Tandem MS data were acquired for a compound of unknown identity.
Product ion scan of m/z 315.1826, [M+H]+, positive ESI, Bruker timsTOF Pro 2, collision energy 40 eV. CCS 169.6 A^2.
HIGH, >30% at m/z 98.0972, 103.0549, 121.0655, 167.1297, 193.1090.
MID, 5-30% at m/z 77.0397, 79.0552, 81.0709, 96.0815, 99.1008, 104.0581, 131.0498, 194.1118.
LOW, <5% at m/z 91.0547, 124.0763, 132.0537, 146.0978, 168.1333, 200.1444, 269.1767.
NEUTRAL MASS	314.1743
PRECURSOR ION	C17H23N4O2+
FRAGMENTS	193.1090 C9H13N4O+, 103.0549 C8H7+, 98.0972 C6H12N+
DIAGNOSTIC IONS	77.0397 = phenyl
FORMULA	C17H22N4O2
RDBE	9
GROUPS	amide; alcohol; benzene ring; piperidine
SMILES	O=C(C(O)Cc1ccccc1)N1CCCC(Cn2cncn2)C1
